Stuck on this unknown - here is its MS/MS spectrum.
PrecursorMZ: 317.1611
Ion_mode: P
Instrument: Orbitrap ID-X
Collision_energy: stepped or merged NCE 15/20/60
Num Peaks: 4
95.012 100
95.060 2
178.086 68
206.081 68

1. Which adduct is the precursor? [M+H]+
2. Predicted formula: C16H20N4O3
3. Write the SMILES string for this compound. Cn1nccc1CNC(=O)C1CCCCN1C(=O)c1ccco1
